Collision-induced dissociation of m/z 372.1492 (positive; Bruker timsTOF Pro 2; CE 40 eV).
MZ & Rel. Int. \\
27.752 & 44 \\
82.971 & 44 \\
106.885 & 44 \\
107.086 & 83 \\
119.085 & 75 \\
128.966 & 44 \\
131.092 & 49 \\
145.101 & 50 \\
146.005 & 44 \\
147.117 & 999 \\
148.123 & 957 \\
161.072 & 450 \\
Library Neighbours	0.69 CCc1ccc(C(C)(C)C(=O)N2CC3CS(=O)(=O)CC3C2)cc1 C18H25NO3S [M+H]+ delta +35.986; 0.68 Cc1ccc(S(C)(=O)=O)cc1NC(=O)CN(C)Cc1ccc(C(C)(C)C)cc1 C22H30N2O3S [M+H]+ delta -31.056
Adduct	[M+H]+
Formula	C18H21N5O2S
Fragments	148.123 C11H16+; 147.117 C11H15+; 145.101 C11H13+
Smiles	Cc1c(C)c(C)c(S(=O)(=O)Nc2cccc(-c3nnn[nH]3)c2)c(C)c1C
